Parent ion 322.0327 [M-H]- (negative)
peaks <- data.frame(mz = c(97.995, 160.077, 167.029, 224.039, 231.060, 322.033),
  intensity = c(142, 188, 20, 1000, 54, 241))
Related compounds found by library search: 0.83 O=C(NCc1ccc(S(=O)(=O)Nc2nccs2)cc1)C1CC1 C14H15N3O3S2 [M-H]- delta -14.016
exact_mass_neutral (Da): 323.0398
Identify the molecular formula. C13H13N3O3S2
m/z 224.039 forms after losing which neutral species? C3H2N2S
Moieties: amide, sulfonamide, benzene ring, thiazole
SMILES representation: O=C(Nc1ccc(S(=O)(=O)Nc2nccs2)cc1)C1CC1
Which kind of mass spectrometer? Orbitrap ID-X
Which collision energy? 30% (normalized)
